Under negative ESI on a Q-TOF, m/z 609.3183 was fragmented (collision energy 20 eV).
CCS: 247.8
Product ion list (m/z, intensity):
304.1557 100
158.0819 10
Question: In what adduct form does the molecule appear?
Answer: [2M-H]-
Question: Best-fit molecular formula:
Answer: C17H23NO4
Question: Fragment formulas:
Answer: 304.1557 C17H22NO4-, 158.0819 C7H12NO3-
Question: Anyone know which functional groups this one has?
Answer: carboxylic acid, amide, benzene ring
Question: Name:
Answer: 2-[2-(4-ethylphenyl)-N-(oxan-4-yl)acetamido]acetic acid
Question: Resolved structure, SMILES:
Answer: CCc1ccc(CC(=O)N(CC(=O)O)C2CCOCC2)cc1
